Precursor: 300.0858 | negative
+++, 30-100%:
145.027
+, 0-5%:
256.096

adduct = [M-H]-
neutral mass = 301.0926
formula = C14H14F3NO3
fragments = 256.096 C13H13F3NO-, 145.027 C7H4F3-
smiles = O=C(O)C1CCCN(C(=O)c2ccc(C(F)(F)F)cc2)C1
instrument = Bruker timsTOF Pro 2
collision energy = 40 eV
ccs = 166.3
